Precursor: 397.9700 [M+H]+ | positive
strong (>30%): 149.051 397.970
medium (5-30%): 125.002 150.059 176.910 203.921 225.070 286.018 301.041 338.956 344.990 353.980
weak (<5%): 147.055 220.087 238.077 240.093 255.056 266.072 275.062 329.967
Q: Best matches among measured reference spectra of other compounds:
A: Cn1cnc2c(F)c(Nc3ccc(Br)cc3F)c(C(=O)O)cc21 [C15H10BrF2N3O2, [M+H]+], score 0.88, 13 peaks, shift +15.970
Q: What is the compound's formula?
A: C15H10BrClFN3O2
Q: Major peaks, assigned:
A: 353.980 C14H11BrClFN3+, 344.990 C15H9BrFN3O+, 329.967 C14H6BrFN3O+, 301.041 C15H9ClFN3O+, 286.018 C14H6ClFN3O+, 203.921 C6H4BrClN+, 150.059 C8H7FN2+, 149.051 C8H6FN2+
Q: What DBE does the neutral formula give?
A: 11
Q: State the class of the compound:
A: Benzoic acids and derivatives
Q: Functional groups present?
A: carboxylic acid, aniline nitrogen, benzene ring, imidazole, aryl fluoride, aryl chloride, aryl bromide
Q: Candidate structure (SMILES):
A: Cn1cnc2c(F)c(Nc3ccc(Br)cc3Cl)c(C(=O)O)cc21
Q: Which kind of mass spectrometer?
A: Orbitrap ID-X
Q: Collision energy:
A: merged NCE 20/45/60
